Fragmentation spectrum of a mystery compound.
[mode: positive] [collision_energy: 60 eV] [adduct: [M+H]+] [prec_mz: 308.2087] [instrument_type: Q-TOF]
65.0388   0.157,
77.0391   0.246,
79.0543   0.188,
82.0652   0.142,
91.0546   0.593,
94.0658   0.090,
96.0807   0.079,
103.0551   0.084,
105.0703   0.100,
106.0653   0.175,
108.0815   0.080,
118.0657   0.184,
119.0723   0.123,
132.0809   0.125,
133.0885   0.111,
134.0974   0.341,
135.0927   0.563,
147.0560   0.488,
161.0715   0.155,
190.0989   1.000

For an [M+H]+ ion, the uncharged species has mass 308.2087 - 1.0073 = 307.2014 Da.
My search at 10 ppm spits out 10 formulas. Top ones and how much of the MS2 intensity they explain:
C15H25N5O2 +1.9 ppm, 100%
C10H26ClN9 +4.7 ppm, 37%
C10H23F2N9 -9.8 ppm, 52%
C13H24F3N5 +9.9 ppm, 39%
Formula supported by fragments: C15H25N5O2, +1.9 ppm, RDBE 6.
Formulas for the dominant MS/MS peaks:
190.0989 C10H12N3O+, loss of C5H14N2O
161.0715 C9H9N2O+, loss of C6H17N3O
147.0560 C8H7N2O+, loss of C7H19N3O
135.0927 C8H11N2+, loss of C7H15N3O2
118.0657 C8H8N+, loss of C7H18N4O2
106.0653 C7H8N+, loss of C8H18N4O2
79.0543 C6H7+, loss of C9H19N5O2
77.0391 C6H5+, loss of C9H21N5O2
65.0388 C5H5+, loss of C10H21N5O2
Match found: C15H25N5O2 / CCC(C)NC(=O)CN1CCCC(c2cc(C(N)=O)[nH]n2)C1
Record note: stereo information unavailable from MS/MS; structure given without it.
